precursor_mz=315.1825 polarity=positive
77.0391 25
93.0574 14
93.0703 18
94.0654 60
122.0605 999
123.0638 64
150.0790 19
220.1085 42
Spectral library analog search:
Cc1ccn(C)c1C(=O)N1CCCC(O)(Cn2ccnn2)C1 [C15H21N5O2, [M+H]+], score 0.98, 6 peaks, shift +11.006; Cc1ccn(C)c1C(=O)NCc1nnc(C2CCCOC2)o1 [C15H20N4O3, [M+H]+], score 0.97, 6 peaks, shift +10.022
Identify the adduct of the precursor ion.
[M+H]+
Calculate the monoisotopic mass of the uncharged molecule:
314.1743
Which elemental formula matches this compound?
C17H22N4O2
Major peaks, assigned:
220.1085 C11H14N3O2+; 122.0605 C7H8NO+; 94.0654 C6H8N+
Any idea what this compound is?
6-(1,3-dimethyl-1H-pyrrole-2-carbonyl)-1-(5-methyl-1,3,4-oxadiazol-2-yl)-6-azaspiro[2.5]octane
Compound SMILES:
Cc1nnc(C2CC23CCN(C(=O)c2c(C)ccn2C)CC3)o1
MS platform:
Bruker timsTOF Pro 2
Collision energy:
40 eV
Collision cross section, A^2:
170.1
